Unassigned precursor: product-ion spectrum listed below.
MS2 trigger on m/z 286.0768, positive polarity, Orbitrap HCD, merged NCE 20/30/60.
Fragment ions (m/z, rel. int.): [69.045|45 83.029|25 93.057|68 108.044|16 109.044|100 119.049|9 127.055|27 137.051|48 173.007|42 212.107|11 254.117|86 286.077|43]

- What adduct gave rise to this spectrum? [M+H]+
- Give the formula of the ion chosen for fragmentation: C10H13FN5O2S+
- Loss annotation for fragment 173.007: C3H7N5
- Which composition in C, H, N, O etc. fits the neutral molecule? C10H12FN5O2S
- Functional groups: sulfonamide; benzene ring; aryl fluoride
- Translate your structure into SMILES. Cc1ccc(S(=O)(=O)NCc2nnn(C)n2)cc1F
